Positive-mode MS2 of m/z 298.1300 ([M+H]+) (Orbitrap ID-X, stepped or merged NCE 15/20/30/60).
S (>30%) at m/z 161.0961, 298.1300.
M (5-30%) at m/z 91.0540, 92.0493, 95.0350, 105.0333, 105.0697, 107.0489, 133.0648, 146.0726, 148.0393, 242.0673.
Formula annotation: C15H15N5O2
Structure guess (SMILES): CC1(C)CC(c2nc(-c3ncn[nH]3)no2)c2ccccc2O1
